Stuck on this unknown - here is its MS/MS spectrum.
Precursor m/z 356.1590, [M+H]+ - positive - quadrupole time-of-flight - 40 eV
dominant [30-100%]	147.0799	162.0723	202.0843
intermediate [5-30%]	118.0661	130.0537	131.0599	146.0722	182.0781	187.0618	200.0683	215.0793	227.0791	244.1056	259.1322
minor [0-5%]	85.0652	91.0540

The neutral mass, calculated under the [M+H]+ assumption, is 356.1590 - 1.0073 = 355.1517 Da.
Elemental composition C17H20F3N3O2 (+2.7 ppm, RDBE 8), picked from 58 formulas within 10 ppm.
Going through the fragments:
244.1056 C11H13F3N3+, loss of C6H8O2
202.0843 C10H11F3N+, loss of C7H10N2O2
200.0683 C10H9F3N+, loss of C7H12N2O2
182.0781 C10H10F2N+, loss of C7H11FN2O2
131.0599 C8H7N2+, loss of C9H14F3NO2
Cleavage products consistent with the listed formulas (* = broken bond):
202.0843 *CNc1ccccc1CCC(F)(F)F
200.0683 *CNc1ccccc1CCC(F)(F)F
Spectrum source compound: FC(F)(F)CCc1ccccc1NCc1noc(C2CCOCC2)n1, C17H20F3N3O2.
